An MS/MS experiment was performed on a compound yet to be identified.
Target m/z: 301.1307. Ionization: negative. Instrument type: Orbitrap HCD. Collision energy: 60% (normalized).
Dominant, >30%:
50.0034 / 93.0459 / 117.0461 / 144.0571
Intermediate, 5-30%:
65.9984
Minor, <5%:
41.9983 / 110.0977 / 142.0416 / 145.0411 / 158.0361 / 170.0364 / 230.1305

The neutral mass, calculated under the [M-H]- assumption, is 301.1307 + 1.0073 = 302.1380 Da.
We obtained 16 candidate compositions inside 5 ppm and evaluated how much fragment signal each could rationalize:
C15H18N4O3 +0.3 ppm, 100%
C13H20F2N4S +1.0 ppm, 92%
C12H19FN4O4 -3.5 ppm, 86%
C9H19N8O2P +3.7 ppm, 97%
Fragment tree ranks C15H18N4O3 first (+0.3 ppm, RDBE 9).
Taking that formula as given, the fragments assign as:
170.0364 C9H4N3O-, loss of C6H13NO2
144.0571 C8H6N3-, loss of C7H11NO3
50.0034 C3N-, loss of C12H17N3O3
41.9983 CNO-, loss of C14H17N3O2; cyanate
Suggested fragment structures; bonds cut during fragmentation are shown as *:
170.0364 *C(=O)c1cnn(-c2cccnc2)c1
144.0571 *c1cnn(-c2cccnc2)c1
Final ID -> n1cc(C(=O)NC(C(=O)O)C(C)CC)cn1-c1cccnc1 | C15H18N4O3
